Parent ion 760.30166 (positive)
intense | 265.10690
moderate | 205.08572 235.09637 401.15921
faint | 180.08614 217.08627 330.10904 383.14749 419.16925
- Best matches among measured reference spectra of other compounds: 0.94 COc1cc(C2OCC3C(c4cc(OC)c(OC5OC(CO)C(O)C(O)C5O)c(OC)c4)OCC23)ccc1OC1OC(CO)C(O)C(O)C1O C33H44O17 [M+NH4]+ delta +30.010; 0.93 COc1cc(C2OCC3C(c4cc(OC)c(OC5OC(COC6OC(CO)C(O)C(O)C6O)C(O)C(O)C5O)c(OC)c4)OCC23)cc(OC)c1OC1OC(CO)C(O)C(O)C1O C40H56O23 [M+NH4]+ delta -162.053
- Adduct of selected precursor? [M+NH4]+
- Neutral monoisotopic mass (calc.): 742.2684
- Formula: C34H46O18
- What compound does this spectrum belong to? Liriodendrin
- Annotated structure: COc1cc(C2OCC3C(c4cc(OC)c(OC5OC(CO)C(O)C(O)C5O)c(OC)c4)OCC23)cc(OC)c1OC1OC(CO)C(O)C(O)C1O
- Found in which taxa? Eleutherococcus senticosus, Viscum album, among others
- MS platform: Orbitrap ID-X
- Which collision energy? 15% (normalized)
